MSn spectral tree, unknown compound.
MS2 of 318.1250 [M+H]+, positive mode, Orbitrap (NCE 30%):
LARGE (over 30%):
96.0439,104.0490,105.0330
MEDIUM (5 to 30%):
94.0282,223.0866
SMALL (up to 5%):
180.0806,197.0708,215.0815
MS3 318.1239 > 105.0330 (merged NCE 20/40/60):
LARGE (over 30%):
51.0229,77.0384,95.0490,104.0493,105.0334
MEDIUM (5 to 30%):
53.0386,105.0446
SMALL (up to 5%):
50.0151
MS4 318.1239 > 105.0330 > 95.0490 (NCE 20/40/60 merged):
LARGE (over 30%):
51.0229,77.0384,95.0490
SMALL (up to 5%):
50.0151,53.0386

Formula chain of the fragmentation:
C19H16N3O2+ -(C12H11N3O)-> C7H5O+
formula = C19H15N3O2
smiles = c1cccc(C(N=Cc2ccco2)=NNC(=O)c2ccccc2)c1
